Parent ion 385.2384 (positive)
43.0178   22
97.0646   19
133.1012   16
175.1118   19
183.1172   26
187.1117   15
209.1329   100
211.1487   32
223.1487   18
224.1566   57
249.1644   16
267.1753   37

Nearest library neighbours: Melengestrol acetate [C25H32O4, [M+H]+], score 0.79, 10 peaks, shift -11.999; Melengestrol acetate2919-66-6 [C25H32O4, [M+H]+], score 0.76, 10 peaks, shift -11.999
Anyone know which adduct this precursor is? [M+H]+
State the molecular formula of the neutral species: C24H32O4
MS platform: Orbitrap ID-X
CE: 60% (normalized)
